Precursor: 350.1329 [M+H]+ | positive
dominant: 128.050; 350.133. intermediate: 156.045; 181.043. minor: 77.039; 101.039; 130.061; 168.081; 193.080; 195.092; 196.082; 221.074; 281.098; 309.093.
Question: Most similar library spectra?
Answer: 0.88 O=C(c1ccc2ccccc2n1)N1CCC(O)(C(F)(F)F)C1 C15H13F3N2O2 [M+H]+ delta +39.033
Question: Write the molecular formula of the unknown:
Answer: C20H19N3OS
Question: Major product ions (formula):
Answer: 309.093 C17H15N3OS+; 181.043 C8H9N2OS+; 156.045 C10H6NO+; 128.050 C9H6N+
Question: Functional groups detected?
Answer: amide; benzene ring; pyridine; thiazole
Question: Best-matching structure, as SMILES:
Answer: C=CCN(C(=O)c1ccc2ccccc2n1)c1nc2c(s1)CCCC2
Question: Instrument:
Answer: Bruker timsTOF Pro 2
Question: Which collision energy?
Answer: 20/40/60 eV combined
Question: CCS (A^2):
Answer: 183.2
